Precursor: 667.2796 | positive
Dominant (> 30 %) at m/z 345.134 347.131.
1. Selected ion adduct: [2M+Na]+
2. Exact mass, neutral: 322.1448
3. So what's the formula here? C17H23ClN2O2
4. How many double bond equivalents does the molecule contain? 7
5. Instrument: Bruker timsTOF Pro 2
6. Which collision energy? 20 eV
7. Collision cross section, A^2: 252.5
